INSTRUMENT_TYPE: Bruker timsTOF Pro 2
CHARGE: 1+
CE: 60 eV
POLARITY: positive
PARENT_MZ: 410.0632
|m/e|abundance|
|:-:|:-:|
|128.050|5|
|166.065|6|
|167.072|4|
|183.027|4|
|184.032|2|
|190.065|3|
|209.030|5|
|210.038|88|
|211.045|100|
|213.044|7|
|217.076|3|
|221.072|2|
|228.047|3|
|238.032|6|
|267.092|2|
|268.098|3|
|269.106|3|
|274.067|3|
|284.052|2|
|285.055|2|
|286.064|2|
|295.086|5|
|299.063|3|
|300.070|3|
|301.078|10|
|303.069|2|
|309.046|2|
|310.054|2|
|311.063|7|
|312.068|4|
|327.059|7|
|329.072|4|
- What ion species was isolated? [M+H]+
- What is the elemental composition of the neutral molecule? C20H15N3O3S2
- Name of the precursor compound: N-(3-sulfamoylphenyl)-2-(thiophen-2-yl)quinoline-4-carboxamide
- Tentative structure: NS(=O)(=O)c1cccc(NC(=O)c2cc(-c3cccs3)nc3ccccc23)c1
